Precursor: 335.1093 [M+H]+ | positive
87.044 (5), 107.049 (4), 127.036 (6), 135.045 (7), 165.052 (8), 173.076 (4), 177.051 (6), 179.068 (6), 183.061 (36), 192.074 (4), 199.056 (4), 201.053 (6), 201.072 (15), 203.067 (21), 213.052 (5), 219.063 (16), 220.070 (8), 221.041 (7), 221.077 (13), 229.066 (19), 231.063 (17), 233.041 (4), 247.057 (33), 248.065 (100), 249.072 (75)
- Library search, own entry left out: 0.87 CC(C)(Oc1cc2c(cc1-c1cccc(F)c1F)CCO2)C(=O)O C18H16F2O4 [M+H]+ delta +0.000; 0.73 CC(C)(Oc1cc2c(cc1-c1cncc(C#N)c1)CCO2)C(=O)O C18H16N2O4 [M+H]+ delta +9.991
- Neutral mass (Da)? 334.1017
- Which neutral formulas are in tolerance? C18H16F2O4 (+1.1 ppm), C13H19FN2O5S (+6.4 ppm), C10H17F3N2O7 (+9.7 ppm), C13H23ClN4S2 (-9.7 ppm); 86 CHNOPSFCl formulas within 10 ppm
- What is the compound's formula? C18H16F2O4
- Annotate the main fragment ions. 249.072 C14H11F2O2+, 248.065 C14H10F2O2+, 247.057 C14H9F2O2+, 231.063 C14H9F2O+, 229.066 C14H10FO2+, 219.063 C13H9F2O+, 203.067 C13H9F2+, 183.061 C13H8F+
- Functional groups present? carboxylic acid, benzene ring, aryl fluoride
- Which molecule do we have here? 2-{[5-(3,4-difluorophenyl)-2,3-dihydro-1-benzofuran-6-yl]oxy}-2-methylpropanoic acid
- SMILES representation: CC(C)(Oc1cc2c(cc1-c1ccc(F)c(F)c1)CCO2)C(=O)O
- Which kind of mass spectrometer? Bruker timsTOF Pro 2
- Energy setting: 40 eV
- CCS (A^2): 173.8
